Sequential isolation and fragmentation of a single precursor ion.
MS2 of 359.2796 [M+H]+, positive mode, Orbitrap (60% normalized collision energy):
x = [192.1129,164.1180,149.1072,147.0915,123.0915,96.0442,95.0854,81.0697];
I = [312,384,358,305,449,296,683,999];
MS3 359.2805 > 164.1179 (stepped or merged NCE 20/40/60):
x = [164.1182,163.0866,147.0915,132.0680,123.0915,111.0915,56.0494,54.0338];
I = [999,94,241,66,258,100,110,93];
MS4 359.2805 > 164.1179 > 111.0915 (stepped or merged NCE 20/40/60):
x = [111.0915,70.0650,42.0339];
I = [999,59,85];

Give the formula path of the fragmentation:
C21H35N4O+ -(C12H21NO)-> C9H14N3+ -(C3H3N)-> C6H11N2+
{"formula": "C21H34N4O", "smiles": "C1C(=O)N(C)C(c2c(C)nn(C)c2C)C1NC1CCC2(CCCC2)CC1"}
